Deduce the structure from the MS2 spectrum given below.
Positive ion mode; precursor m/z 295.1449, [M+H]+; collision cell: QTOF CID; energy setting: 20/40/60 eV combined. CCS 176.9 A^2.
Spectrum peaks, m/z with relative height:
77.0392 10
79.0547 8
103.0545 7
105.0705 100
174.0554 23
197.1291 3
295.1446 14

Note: [M+H]+ assumed; M = 295.1449 - 1.0073 = 294.1376 Da.
24 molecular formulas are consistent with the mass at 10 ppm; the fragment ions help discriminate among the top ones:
C11H18N8S +0.4 ppm, 100%
C15H19FN2O3 -1.2 ppm, 100%
C18H18N2O2 +2.7 ppm, 100%
C13H19ClN6 +5.6 ppm, 100%
C15H22N2O2S -8.8 ppm, 100%
Fragment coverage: C18H18N2O2 equals C11H18N8S. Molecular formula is C18H18N2O2 (+2.7 ppm, RDBE 11).
Fragment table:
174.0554 C10H8NO2+, loss of C8H11N
105.0705 C8H9+, loss of C10H10N2O2
103.0545 C8H7+, loss of C10H12N2O2
79.0547 C6H7+, loss of C12H12N2O2
77.0392 C6H5+, loss of C12H14N2O2; phenyl
All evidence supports C18H18N2O2 with the connectivity Cc1ccc(CNC(=O)c2ccc3c(c2)CCC(=O)N3)cc1.
